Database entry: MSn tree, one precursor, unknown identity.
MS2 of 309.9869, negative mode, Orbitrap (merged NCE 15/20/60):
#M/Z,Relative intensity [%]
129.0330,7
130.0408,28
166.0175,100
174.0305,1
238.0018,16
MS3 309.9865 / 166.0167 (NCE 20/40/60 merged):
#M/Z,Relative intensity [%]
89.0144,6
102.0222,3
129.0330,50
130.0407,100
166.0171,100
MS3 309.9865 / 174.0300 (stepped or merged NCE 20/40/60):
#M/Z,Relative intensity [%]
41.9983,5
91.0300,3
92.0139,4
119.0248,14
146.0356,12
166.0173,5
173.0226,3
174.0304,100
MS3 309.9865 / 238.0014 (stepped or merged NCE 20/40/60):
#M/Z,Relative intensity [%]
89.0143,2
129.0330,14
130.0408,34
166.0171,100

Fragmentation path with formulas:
C11H5ClN3O6-, minus C4O6 gives C7H5ClN3-
C11H5ClN3O6-, minus C3HClO4 gives C8H4N3O2-
C11H5ClN3O6-, minus C2O3 gives C9H5ClN3O3-
Q: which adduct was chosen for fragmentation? [M-H]-. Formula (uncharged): C11H6ClN3O6. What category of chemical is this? Organic acids and derivatives > Carboxylic acids and derivatives > Amino acids, peptides, and analogues. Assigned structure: N(C(=O)C(=O)O)c1cc(C#N)cc(NC(=O)C(=O)O)c1Cl. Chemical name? Lodoxamide.
